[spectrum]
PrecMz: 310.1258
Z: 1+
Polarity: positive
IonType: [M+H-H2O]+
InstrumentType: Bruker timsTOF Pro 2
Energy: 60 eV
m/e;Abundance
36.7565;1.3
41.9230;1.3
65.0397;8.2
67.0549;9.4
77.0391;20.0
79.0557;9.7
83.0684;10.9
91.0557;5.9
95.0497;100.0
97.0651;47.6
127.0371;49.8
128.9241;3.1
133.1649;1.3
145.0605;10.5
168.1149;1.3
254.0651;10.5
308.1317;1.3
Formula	C16H19F2NO4
Smiles	O=C(Cc1ccc(F)cc1F)NCC(C(=O)O)C1CCOCC1
Name	3-[2-(2,4-difluorophenyl)acetamido]-2-(oxan-4-yl)propanoic acid
